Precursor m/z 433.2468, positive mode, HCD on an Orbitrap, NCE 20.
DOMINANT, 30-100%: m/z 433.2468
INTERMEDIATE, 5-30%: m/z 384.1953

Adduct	[M+H]+
Formula	C23H28N8O
Class	Organoheterocyclic compounds > Pyrrolopyridines
Groups	amide; pyridine; imidazole; pyrazole
Smiles	CCn1c(C(=O)N(C2CC2)C2CC2)cc2c3c(ncn3C)c(Nc3cc(C)n(C)n3)nc21
